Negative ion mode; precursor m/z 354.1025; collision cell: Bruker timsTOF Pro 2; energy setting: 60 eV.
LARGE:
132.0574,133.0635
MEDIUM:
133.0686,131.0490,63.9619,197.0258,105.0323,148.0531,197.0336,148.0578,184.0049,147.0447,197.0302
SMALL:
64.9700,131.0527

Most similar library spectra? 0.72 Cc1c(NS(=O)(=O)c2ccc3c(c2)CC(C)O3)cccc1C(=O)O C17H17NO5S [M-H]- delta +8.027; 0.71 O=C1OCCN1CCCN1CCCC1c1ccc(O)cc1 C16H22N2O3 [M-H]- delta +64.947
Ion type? [M-H]-
Computed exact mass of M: 355.1090
Which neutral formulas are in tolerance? C16H21NO6S (+2.3 ppm), C13H19F2NO8 (+5.4 ppm), C14H15F6N3O (-6.1 ppm); 85 CHNOPSFCl formulas within 10 ppm
MolecularFormula: C16H21NO6S
Which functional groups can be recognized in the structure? carboxylic acid, methoxy, sulfonamide, benzene ring, pyrrolidine
Write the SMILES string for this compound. COCC1(C(=O)O)CCCN1S(=O)(=O)c1ccc2c(c1)CCCO2
